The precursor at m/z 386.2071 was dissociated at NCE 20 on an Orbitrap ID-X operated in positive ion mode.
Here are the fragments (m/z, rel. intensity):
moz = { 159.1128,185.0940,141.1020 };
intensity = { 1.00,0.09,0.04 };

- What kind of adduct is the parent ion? [M+H]+
- Formula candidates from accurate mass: C21H27N3O4 (-0.9 ppm), C22H28FN3S (+2.7 ppm), C20H30F2NO2P (+4.2 ppm); 30 CHNOPSFCl formulas within 5 ppm
- Neutral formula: C21H27N3O4
- Connectivity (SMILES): CNC(=O)CC1CN(C(=O)NCCc2ccc(OC)c3ccccc23)CC1O
